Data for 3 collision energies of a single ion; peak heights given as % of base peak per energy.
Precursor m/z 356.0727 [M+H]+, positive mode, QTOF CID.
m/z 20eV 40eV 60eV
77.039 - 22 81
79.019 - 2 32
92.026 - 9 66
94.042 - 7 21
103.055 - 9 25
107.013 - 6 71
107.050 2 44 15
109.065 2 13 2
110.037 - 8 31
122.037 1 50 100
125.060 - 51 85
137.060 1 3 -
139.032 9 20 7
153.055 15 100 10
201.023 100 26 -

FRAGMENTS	201.023 C8H9O4S+; 139.032 C8H8Cl+; 125.060 C7H9O2+; 109.065 C7H9O+; 107.050 C7H7O+; 103.055 C8H7+; 77.039 C6H5+
FORMULA	C16H18ClNO4S
SMILES	COc1ccc(S(=O)(=O)NCCc2ccc(Cl)cc2)c(OC)c1
NAME	N-[2-(4-chlorophenyl)ethyl]-2,4-dimethoxybenzene-1-sulfonamide
